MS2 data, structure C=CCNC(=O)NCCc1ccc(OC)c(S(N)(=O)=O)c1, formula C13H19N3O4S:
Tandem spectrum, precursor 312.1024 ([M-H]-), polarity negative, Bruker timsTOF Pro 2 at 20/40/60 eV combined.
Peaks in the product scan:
High, 30-100% at m/z 255.0446 [C10H11N2O4S-].
Mid, 5-30% at m/z 77.9660 [NO2S-]	79.9815 [H2NO2S-]	133.0540	185.0157	212.0390 [C9H10NO3S-]	312.1031 [C13H18N3O4S-].
Low, 0-5% at m/z 176.0587.
Ion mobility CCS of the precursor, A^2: 167.3
